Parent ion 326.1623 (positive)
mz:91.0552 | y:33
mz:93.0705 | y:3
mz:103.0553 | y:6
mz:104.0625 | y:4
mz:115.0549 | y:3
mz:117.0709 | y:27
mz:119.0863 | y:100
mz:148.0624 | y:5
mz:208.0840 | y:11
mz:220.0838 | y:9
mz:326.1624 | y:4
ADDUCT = [M+H]+
FORMULA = C17H19N5O2
DIAGNOSTIC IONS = 91.0552 = benzyl/tropylium
SMILES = c1cc(C)cc(CCNc2ncnc3c2cnn3CC(=O)OC)c1
INSTRUMENT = Bruker timsTOF Pro 2
COLLISION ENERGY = 40 eV
CCS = 175.1
